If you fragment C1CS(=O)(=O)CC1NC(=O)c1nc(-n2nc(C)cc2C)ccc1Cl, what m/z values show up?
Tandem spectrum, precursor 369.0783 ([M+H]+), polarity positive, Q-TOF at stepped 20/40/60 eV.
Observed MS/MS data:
mass/charge,I,Ion
369.0791,1.00,C15H18ClN4O3S+
171.0801,0.79,
206.0493,0.37,C10H9ClN3+
234.0451,0.13,
170.0722,0.13,C10H8N3+
233.0606,0.06,
156.0561,0.02,C9H6N3+
224.0597,0.02,
Ion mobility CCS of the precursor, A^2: 178.8
